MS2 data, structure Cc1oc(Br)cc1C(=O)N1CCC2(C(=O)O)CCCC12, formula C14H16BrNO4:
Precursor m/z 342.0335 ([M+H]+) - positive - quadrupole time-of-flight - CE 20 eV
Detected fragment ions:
- 110.097 | 13
- 138.092 | 6
- 186.939 | 100
- 296.028 | 42
- 324.024 | 16
- 342.034 | 81
